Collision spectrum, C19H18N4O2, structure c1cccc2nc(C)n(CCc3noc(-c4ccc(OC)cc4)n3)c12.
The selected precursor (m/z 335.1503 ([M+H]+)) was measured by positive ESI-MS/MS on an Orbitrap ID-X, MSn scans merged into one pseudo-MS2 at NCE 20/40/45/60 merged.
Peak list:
m=51.0229 h=0.10; m=63.0228 h=0.09; m=64.0307 h=0.10; m=65.0385 h=0.06;
m=77.0385 h=0.28; m=79.0541 h=0.04; m=92.0256 h=0.31; m=92.0493 h=0.05;
m=95.0491 h=0.23; m=105.0446 h=0.06; m=125.0596 h=0.07; m=131.0603 h=0.08;
m=133.0759 h=0.15; m=135.0440 h=1.00; m=146.0837 h=0.06; m=186.1025 h=0.16;
m=202.0974 h=0.12; m=203.0814 h=0.08; m=320.1267 h=0.03; m=335.1502 h=0.64
